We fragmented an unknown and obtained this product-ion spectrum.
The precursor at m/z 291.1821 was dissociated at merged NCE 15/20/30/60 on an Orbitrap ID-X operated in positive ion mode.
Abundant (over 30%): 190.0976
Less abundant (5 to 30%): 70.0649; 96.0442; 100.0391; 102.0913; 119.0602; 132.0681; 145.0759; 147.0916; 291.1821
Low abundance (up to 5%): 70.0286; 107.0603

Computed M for [M+H]+: 291.1821 - 1.0073 = 290.1748
Candidate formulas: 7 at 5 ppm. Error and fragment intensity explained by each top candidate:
C15H22N4O2 +1.9 ppm, 100%
C12H23FN4O3 -2.1 ppm, 18%
C13H27N2O3P -3.8 ppm, 18%
C10H23ClN8 +4.8 ppm, 56%
m/z 100.0391 cannot arise from C10H23ClN8, but from C15H22N4O2 it is readily C4H6NO2+.
Given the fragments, C15H22N4O2 is the most plausible formula (+1.9 ppm; RDBE 7).
Main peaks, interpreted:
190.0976 C10H12N3O+, loss of C5H11NO
147.0916 C9H11N2+, loss of C6H12N2O2
145.0759 C9H9N2+, loss of C6H14N2O2
132.0681 C8H8N2+, loss of C7H15N2O2
100.0391 C4H6NO2+, loss of C11H17N3
These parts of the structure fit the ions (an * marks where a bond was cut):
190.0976 *C(=O)NC1CCN(c2ccccn2)C1
147.0916 *C1CCN(c2ccccn2)C1
145.0759 *C1CCN(c2ccccn2)C1
132.0681 *CCN(C*)c1ccccn1
It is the C15H22N4O2 compound drawn as COC1CCN(C(=O)NC2CCN(c3ccccn3)C2)C1.
